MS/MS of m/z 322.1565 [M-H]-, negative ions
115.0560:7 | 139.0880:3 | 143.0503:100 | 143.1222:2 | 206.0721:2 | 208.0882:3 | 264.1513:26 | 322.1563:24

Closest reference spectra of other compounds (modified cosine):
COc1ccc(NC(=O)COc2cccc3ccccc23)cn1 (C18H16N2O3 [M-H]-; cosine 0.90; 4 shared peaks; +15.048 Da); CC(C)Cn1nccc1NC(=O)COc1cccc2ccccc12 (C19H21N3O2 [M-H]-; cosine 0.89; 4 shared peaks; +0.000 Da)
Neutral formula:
C19H21N3O2
Precursor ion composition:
C19H20N3O2-
For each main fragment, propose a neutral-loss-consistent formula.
264.1513 C17H18N3-, 143.0503 C10H7O-, 115.0560 C9H7-
Give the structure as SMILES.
c1cnn(CC(C)C)c1NC(=O)COc1ccc2ccccc2c1
Instrument:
Bruker timsTOF Pro 2
CE:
20/40/60 eV combined
CCS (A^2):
178.7
